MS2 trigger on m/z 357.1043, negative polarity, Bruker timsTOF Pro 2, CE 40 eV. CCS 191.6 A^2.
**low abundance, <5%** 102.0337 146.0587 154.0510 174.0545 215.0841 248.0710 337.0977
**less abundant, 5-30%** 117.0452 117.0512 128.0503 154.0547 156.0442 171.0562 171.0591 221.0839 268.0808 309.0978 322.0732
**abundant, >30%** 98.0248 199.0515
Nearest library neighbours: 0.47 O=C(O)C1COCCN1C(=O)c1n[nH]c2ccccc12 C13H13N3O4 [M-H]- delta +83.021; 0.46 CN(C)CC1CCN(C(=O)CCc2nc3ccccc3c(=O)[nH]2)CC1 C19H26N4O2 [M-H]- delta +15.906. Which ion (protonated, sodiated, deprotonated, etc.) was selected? [M-H]-. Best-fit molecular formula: C19H16F2N2O3. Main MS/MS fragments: 221.0839 C15H11NO-; 199.0515 C11H7N2O2-; 171.0562 C10H7N2O-; 156.0442 C10H6NO-; 146.0587 C9H8NO-; 128.0503 C9H6N-; 117.0452 C7H5N2-; 98.0248 C4H4NO2-. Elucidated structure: C1(=O)CCC(=O)N1c1ccc(C(=O)NC(C)c2ccc(F)cc2F)cc1. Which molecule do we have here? N-[1-(2,4-difluorophenyl)ethyl]-4-(2,5-dioxopyrrolidin-1-yl)benzamide.
